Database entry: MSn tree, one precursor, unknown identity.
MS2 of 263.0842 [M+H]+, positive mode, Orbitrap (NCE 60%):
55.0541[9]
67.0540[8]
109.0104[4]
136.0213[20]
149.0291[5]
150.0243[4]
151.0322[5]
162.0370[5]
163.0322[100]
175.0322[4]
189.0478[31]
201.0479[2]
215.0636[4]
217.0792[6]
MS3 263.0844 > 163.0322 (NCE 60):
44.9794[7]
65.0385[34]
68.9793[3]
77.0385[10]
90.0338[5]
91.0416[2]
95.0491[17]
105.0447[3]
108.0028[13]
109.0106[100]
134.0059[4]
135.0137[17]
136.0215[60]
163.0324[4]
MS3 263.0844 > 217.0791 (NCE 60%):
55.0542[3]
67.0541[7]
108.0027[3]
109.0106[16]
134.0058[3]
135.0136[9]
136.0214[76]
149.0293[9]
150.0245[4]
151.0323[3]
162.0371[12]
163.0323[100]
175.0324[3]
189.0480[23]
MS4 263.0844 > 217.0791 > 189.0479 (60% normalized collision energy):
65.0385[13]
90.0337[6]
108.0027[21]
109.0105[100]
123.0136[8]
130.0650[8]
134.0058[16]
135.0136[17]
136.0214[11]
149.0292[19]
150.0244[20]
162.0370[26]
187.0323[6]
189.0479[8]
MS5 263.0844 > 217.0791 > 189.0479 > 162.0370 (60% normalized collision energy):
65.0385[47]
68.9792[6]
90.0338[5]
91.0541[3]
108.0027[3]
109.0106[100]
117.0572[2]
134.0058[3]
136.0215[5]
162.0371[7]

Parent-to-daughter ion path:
C13H15N2O2S+ -(C5H8O2)-> C8H7N2S+
C13H15N2O2S+ -(CH2O2)-> C12H13N2S+ -(C2H4)-> C10H9N2S+ -(CHN)-> C9H8NS+
1. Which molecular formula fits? C13H14N2O2S
2. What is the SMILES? O=C(O)C1CCN(c2nc3ccccc3s2)CC1
